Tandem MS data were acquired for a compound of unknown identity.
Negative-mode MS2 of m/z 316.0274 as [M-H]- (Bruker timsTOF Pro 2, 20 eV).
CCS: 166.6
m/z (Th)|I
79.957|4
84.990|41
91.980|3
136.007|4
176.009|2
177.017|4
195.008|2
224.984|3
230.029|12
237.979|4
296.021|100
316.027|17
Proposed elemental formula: C10H11F4NO4S. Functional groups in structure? alcohol; sulfonamide; benzene ring; trifluoromethyl; aryl fluoride. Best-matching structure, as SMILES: c1(OC(F)(F)F)cccc(F)c1S(=O)(=O)NCC(C)O.
